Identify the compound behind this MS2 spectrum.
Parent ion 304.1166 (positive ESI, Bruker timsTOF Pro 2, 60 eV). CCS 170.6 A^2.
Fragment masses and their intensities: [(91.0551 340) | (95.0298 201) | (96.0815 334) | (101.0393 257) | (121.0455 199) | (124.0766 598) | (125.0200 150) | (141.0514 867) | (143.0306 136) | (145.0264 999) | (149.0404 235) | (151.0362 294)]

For [M+H]+ the neutral molecule weighs 304.1166 - 1.0073 = 303.1093.
Accurate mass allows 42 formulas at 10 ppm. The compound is C14H16F3NO3 (+3.6 ppm, 6 rings plus double bonds).
Explained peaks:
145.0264 C7H4F3+, loss of C7H13NO3
143.0306 C7H5F2O+, loss of C7H12FNO2
141.0514 C8H7F2+, loss of C6H10FNO3
125.0200 C7H3F2+, loss of C7H14FNO3
96.0815 C6H10N+, loss of C8H7F3O3
Fragments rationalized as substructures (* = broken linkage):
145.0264 *c1cccc(C(F)(F)F)c1
Everything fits C(CNC(=O)C1(O)CCC1)Oc1cccc(C(F)(F)F)c1, a C14H16F3NO3 molecule.
